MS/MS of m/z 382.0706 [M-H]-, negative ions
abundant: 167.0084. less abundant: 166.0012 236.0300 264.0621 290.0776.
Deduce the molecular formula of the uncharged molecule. C16H18FN3O3S2
Fragment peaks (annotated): 290.0776 C14H13FN3OS-; 264.0621 C12H11FN3OS-; 236.0300 C10H7FN3OS-; 167.0084 C7H4FN2S-
Precursor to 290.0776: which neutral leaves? C2H4O2S
Compound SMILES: O=C(CN(C1CC1)C1CCS(=O)(=O)C1)Nc1nc2ccc(F)cc2s1
Assigned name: 2-[cyclopropyl(1,1-dioxo-1lambda6-thiolan-3-yl)amino]-N-(6-fluoro-1,3-benzothiazol-2-yl)acetamide
Instrument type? Bruker timsTOF Pro 2
Collision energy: 40 eV
Collision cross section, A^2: 189.2
